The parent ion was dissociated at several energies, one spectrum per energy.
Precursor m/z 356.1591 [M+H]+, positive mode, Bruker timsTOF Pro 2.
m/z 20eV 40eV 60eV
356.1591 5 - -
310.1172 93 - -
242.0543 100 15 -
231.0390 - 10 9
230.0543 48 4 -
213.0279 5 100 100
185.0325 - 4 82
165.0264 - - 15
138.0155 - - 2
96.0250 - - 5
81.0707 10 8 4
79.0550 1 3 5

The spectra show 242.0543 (C10H7F3N3O+) as the strongest signal at low energy, with 213.0279 (C9H4F3N2O+) taking its place at high energy.
fragments	310.1172 C15H15F3N3O+, 242.0543 C10H7F3N3O+, 230.0543 C9H7F3N3O+, 213.0279 C9H4F3N2O+, 185.0325 C8H4F3N2+, 165.0264 C8H3F2N2+, 81.0707 C6H9+
formula	C17H20F3N3O2
smiles	CCOC1(C)CCN(C(=O)c2cccn3cc(C(F)(F)F)nc23)CC1
